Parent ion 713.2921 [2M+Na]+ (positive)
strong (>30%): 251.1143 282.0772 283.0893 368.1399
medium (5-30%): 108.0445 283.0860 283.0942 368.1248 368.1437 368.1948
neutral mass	345.1511
formula	C18H23N3O2S
smiles	CCC(Sc1ncc(-c2ccccc2)n1CC1CCCO1)C(N)=O
name	2-({1-[(oxolan-2-yl)methyl]-5-phenyl-1H-imidazol-2-yl}sulfanyl)butanamide
instrument	Bruker timsTOF Pro 2
collision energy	60 eV
ccs	275.1
